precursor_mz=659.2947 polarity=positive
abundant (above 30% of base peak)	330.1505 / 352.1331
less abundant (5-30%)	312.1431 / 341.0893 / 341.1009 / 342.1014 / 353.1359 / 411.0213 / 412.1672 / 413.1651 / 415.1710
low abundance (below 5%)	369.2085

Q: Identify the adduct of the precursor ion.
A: [2M+H]+
Q: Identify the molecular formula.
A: C19H20FNO3
Q: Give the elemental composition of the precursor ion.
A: C38H41F2N2O6+
Q: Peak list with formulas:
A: 330.1505 C19H21FNO3+
Q: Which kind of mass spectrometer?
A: Bruker timsTOF Pro 2
Q: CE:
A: 20 eV
Q: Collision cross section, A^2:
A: 249.1
